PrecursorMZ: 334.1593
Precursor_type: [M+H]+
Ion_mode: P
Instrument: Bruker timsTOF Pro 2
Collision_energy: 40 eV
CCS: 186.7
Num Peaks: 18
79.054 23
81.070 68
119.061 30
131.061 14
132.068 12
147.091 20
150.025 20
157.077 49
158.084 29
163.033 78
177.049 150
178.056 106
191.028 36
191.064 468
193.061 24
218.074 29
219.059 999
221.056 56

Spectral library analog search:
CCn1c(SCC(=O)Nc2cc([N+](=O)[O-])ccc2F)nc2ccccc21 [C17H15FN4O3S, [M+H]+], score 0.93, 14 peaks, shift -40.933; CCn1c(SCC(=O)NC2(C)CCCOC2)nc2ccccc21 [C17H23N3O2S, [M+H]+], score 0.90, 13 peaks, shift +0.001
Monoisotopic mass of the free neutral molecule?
333.1511
Formula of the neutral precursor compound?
C17H23N3O2S
Deduced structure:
CCn1c(SCC(=O)NC2CCC(O)CC2)nc2ccccc21
Structure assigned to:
2-[(1-ethyl-1H-1,3-benzodiazol-2-yl)sulfanyl]-N-(4-hydroxycyclohexyl)acetamide
